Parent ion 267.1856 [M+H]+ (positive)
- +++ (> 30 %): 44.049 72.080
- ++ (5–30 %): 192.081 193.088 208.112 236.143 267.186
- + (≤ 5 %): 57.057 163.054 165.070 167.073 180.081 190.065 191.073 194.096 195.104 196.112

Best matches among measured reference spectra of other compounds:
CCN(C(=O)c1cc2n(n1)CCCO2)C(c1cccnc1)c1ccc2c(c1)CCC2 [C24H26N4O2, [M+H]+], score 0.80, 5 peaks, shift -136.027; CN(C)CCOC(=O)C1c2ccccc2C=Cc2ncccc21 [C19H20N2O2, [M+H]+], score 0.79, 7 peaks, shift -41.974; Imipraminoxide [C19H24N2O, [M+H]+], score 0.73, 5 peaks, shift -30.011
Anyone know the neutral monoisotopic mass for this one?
266.1783
Which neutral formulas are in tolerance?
C18H22N2 (+0.1 ppm), C8H20F2N8 (+1.6 ppm), C10H26N4O2S (+2.5 ppm), C15H23FN2O (-4.2 ppm)
Formula:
C18H22N2
Give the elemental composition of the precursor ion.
C18H23N2+
Which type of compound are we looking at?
Dibenzazepines
functional_groups:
secondary amine, aniline nitrogen, benzene ring
Candidate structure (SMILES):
CNCCCN1c2ccccc2CCc2ccccc21
State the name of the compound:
desipramine
Instrument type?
Orbitrap ID-X, MSn scans merged into one pseudo-MS2
Which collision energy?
stepped or merged NCE 20/30/40/60
